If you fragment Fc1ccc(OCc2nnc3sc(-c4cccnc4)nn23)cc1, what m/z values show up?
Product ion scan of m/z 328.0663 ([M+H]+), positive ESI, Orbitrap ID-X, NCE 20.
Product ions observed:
BEGIN PEAKS
83.990=17
216.034=83 "C9H6N5S+"
217.042=100 "C9H7N5S+"
328.066=57 "C15H11FN5OS+"
END PEAKS
